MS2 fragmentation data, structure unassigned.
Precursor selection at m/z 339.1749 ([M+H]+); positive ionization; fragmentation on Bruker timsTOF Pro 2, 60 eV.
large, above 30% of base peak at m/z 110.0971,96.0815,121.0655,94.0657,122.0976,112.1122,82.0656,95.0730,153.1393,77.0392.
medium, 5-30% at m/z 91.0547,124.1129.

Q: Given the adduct [M+H]+, what is the neutral mass? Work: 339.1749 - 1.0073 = 338.1676 Da.
Against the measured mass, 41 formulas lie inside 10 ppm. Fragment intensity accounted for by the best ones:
C12H21F3N6O2 -0.5 ppm, 100%
C17H26N2O3S +3.6 ppm, 100%
C14H22N6O4 -7.8 ppm, 100%
Fragments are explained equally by C17H26N2O3S and C14H22N6O4; identified formula C17H26N2O3S (+3.6 ppm, RDBE 6).
Annotated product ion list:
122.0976 C8H12N+, loss of C9H15NO3S
121.0655 C8H9O+, loss of C9H18N2O2S
110.0971 C7H12N+, loss of C10H15NO3S
96.0815 C6H10N+, loss of C11H17NO3S
94.0657 C6H8N+, loss of C11H19NO3S
Parts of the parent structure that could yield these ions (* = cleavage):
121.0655 *c1cccc(OCC)c1
96.0815 *C1(*)CCCN(C)C1
94.0657 *C1(*)CCCN(C)C1
Hence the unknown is CCOc1cccc(S(=O)(=O)N2CCC3(CCCN(C)C3)C2)c1, corresponding to C17H26N2O3S.
